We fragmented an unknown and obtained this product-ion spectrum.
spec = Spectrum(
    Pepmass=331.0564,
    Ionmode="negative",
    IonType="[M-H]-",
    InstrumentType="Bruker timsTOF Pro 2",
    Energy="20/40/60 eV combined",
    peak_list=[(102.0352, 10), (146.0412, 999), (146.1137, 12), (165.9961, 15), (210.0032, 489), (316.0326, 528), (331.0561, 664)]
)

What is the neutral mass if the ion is [M-H]-? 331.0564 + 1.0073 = 332.0637 Da.
Accurate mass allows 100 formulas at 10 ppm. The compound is C16H13FN2O3S (+1.8 ppm, 11 rings plus double bonds).
Identify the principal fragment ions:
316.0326 C15H9FN2O3S-, loss of a methyl radical (CH3)
210.0032 C9H5FNO2S-, loss of C7H7NO
146.0412 C9H5FN-, loss of C7H7NO3S
Pretty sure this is c12ncccc1c(S(=O)(=O)Nc1ccc(OC)cc1)ccc2F - formula checks out as C16H13FN2O3S.
